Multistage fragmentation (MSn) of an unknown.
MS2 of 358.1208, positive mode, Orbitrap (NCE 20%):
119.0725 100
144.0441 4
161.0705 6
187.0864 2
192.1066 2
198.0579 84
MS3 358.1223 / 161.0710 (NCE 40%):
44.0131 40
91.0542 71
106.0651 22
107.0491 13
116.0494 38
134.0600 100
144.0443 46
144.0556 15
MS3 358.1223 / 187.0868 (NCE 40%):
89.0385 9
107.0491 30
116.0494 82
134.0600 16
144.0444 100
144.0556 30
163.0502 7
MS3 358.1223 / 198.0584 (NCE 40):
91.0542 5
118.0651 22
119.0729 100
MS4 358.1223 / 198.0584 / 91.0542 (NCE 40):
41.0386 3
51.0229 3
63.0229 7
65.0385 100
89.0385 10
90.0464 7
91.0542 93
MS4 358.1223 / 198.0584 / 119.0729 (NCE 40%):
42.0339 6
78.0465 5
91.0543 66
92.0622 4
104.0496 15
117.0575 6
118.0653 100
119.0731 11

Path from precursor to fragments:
C18H20N3O3S+, minus C9H11NO2S gives C9H9N2O+
C18H20N3O3S+, minus C7H9NO2S gives C11H11N2O+
C18H20N3O3S+, minus C9H8N2O gives C9H12NO2S+, minus C2H5NO2S gives C7H7+
C18H20N3O3S+, minus C9H8N2O gives C9H12NO2S+, minus CH3O2S gives C8H9N+
- Selected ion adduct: [M+H]+
- What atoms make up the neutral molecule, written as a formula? C18H19N3O3S
- Annotated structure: CC(NC(=O)c1cccc(CC#N)c1)c1ccccc1NS(C)(=O)=O
